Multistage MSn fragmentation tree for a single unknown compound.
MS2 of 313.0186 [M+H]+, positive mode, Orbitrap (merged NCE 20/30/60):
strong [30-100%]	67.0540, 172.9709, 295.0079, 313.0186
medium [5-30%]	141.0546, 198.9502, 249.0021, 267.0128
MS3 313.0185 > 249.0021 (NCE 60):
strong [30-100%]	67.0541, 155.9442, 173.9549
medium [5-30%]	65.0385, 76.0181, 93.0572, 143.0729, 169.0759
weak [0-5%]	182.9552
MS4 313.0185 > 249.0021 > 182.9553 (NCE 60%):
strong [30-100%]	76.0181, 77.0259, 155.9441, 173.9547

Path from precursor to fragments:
C12H14BrN2O3+ -(CH4O3)-> C11H10BrN2+ -(C5H6)-> C6H4BrN2+
Formula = C12H13BrN2O3
Smiles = O=C(O)C1CCC(C(=O)Nc2ccc(Br)cn2)C1
